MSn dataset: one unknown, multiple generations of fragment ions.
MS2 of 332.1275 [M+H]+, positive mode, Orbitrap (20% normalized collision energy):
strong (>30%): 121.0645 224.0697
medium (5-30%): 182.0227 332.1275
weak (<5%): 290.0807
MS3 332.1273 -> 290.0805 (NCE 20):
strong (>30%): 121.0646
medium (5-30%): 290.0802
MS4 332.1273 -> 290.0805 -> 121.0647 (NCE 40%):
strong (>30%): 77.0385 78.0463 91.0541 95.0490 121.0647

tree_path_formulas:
C16H19ClN5O+ -(C3H6)-> C13H13ClN5O+ -(C5H4ClN5)-> C8H9O+
1. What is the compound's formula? C16H18ClN5O
2. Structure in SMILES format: COc1ccc(CNc2nc(Cl)nc3c2ncn3C(C)C)cc1
